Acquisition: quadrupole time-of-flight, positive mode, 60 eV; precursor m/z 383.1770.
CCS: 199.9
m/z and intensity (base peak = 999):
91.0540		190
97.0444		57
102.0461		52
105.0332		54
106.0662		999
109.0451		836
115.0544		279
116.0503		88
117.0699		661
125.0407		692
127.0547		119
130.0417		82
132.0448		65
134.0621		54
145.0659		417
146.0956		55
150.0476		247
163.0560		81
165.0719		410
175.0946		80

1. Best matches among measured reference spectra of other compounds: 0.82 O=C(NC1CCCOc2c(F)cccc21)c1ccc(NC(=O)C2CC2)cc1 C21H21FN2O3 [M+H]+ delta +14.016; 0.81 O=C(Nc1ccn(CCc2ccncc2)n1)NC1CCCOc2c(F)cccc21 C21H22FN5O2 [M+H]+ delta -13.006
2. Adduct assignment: [M+H]+
3. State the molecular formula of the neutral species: C22H23FN2O3
4. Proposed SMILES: O=C(Cc1ccc(NC(=O)C2CC2)cc1)NC1CCCOc2c(F)cccc21
